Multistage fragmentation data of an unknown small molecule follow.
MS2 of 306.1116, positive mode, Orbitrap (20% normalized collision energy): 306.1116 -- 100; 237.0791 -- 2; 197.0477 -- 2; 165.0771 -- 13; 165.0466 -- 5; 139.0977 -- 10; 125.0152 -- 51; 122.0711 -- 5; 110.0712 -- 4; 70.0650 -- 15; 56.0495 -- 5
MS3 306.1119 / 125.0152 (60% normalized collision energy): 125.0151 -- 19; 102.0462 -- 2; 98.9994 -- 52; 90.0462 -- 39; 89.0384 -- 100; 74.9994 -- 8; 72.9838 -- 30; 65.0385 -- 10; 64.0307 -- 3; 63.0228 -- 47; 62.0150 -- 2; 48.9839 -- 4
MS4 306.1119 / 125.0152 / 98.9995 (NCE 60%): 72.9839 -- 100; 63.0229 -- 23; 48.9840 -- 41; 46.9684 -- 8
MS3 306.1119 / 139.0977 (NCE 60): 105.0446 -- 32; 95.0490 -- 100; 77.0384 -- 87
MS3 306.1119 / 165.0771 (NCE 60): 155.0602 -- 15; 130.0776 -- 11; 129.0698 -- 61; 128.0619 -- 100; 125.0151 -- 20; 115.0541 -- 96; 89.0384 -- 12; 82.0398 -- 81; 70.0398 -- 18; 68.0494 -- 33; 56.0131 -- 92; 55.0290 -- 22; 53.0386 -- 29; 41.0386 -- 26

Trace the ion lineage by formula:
C14H17ClN5O+, minus C7H11N5O gives C7H6Cl+, minus C2H2 gives C5H4Cl+
C14H17ClN5O+, minus C8H6ClNO gives C6H11N4+
C14H17ClN5O+, minus C7H8ClN gives C7H9N4O+
ADDUCT	[M+H]+
FORMULA	C14H16ClN5O
SMILES	O=C(NCc1ccc(Cl)cc1)N1CC(Cn2ccnn2)C1
